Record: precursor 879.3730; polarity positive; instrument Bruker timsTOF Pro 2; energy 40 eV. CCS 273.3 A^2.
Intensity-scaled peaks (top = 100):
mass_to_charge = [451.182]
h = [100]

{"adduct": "[2M+Na]+", "formula": "C21H27F3N2O4"}
